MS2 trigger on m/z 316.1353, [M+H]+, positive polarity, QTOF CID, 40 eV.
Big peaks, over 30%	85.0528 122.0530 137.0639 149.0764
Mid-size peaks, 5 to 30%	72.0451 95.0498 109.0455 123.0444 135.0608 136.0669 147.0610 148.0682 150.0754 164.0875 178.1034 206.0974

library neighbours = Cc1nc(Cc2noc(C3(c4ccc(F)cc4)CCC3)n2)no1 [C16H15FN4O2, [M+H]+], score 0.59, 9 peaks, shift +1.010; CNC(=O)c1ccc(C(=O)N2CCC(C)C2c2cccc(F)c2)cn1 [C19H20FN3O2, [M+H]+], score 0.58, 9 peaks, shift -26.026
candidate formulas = C18H18FNO3 (+3.0 ppm), C18H21NO2S (-4.1 ppm), C13H19ClFN5O (+5.7 ppm); 42 CHNOPSFCl formulas within 10 ppm
formula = C18H18FNO3
groups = amide; phenol; benzene ring; pyrrolidine; aryl fluoride
smiles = O=C(COc1ccccc1O)N1CCC(c2ccc(F)cc2)C1
name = 1-[3-(4-fluorophenyl)pyrrolidin-1-yl]-2-(2-hydroxyphenoxy)ethan-1-one
